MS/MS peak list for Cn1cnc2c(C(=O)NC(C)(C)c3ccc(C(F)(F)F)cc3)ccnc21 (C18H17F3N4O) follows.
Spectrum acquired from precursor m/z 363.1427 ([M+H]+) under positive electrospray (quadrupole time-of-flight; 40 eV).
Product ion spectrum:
large [30-100%]: 159.0419 160.0511 | medium [5-30%]: 132.0560 177.0775 187.0733 | small [0-5%]: 178.0653
